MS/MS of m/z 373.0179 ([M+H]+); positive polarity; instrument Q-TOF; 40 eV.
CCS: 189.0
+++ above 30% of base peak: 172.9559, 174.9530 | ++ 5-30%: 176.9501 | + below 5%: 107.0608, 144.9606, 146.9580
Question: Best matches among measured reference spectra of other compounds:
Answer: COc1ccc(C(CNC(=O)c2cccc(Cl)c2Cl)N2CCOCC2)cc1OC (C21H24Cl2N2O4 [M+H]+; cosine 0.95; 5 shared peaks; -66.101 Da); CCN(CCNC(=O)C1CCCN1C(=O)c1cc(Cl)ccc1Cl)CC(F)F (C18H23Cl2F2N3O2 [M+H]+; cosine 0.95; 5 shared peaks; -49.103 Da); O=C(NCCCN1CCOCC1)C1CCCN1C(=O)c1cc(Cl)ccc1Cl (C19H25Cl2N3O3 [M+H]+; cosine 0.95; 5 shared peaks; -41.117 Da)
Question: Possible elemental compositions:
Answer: C15H14Cl2N2O3S (+1.1 ppm), C16H9ClN4O3S (+6.0 ppm), C15H9N4O4PS (+6.5 ppm); 197 CHNOPSFCl formulas within 10 ppm
Question: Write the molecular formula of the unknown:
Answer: C15H14Cl2N2O3S
Question: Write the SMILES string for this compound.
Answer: CCS(=O)(=O)Nc1ccc(NC(=O)c2ccc(Cl)cc2Cl)cc1
